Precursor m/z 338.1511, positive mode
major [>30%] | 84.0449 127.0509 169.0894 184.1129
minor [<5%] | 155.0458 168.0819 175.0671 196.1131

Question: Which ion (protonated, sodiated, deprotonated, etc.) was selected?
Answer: [M+H]+
Question: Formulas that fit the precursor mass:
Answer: C12H24F4NO3P (+2.5 ppm), C10H24N7O2PS (-3.4 ppm), C19H19N3O3 (+3.5 ppm); 48 CHNOPSFCl formulas within 10 ppm
Question: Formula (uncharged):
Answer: C19H19N3O3
Question: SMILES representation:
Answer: CN(C(=O)CN1CCC(=O)NC1=O)c1ccccc1-c1ccccc1
Question: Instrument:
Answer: Bruker timsTOF Pro 2
Question: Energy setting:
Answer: 40 eV
Question: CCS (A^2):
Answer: 176.2
